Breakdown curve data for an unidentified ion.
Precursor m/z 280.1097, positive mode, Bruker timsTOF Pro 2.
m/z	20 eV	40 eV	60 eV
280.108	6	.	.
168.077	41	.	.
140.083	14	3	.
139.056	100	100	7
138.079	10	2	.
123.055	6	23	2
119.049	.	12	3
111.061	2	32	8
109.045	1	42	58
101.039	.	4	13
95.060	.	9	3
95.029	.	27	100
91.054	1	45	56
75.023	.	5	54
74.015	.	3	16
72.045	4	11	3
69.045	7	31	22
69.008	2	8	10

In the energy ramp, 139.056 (C8H8FO+) starts as the base peak and 95.029 (C6H4F+) ends as it.
Q: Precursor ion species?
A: [M+H]+
Q: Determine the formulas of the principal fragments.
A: 139.056 C8H8FO+, 119.049 C8H7O+, 111.061 C7H8F+, 109.045 C7H6F+, 101.039 C8H5+, 95.029 C6H4F+, 91.054 C7H7+, 75.023 C6H3+
Q: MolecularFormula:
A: C13H14FN3O3
Q: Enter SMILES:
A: CCc1nonc1NC(=O)C(C)Oc1ccccc1F
